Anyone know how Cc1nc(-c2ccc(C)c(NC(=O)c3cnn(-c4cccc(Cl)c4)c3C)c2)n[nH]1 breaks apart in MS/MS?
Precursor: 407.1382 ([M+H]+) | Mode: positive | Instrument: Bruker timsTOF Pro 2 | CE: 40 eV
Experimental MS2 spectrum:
30-100%: 219.0327
5-30%: 189.1144, 193.0535, 215.0931, 407.1385
0-5%: 152.0267, 172.0871, 187.0981
CCS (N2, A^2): 212.1
